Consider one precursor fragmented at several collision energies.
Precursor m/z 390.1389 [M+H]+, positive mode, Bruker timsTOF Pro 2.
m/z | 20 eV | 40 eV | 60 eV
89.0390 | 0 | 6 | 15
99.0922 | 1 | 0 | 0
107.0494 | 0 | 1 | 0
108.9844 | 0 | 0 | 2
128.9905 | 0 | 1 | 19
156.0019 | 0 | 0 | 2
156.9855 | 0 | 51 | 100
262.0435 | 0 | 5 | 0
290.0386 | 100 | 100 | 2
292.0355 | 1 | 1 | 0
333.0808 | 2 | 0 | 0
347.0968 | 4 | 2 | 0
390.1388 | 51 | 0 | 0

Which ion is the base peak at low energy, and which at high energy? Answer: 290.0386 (C15H10ClFNO2+) and 156.9855 (C7H3ClFO+), respectively.
FRAGMENTS: 290.0386 C15H10ClFNO2+, 156.9855 C7H3ClFO+, 128.9905 C6H3ClF+, 89.0390 C7H5+
FORMULA: C20H21ClFN3O2
SMILES: CN1CCN(C(=O)c2ccc(CNC(=O)c3ccc(F)c(Cl)c3)cc2)CC1
NAME: 3-chloro-4-fluoro-N-{[4-(4-methylpiperazine-1-carbonyl)phenyl]methyl}benzamide
